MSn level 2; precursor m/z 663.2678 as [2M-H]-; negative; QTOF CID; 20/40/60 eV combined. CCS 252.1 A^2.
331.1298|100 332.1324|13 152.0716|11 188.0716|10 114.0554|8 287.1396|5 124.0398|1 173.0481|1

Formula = C17H20N2O5
Rdbe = 9
Smiles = COc1ccc(N2CC(C(=O)N3CCCC3C(=O)O)CC2=O)cc1
